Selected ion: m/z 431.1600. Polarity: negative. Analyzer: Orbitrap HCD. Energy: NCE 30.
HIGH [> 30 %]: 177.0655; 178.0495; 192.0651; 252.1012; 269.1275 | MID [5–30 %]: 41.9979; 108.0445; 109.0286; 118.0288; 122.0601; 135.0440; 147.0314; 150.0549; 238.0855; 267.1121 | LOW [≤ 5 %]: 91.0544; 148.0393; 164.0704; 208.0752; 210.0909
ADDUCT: [M-H]-
FORMULA: C25H24N2O5
SMILES: COc1cccc(NC(=O)C(Cc2ccccc2)NC(=O)C2COc3ccccc3O2)c1
NAME: EiM08-08788
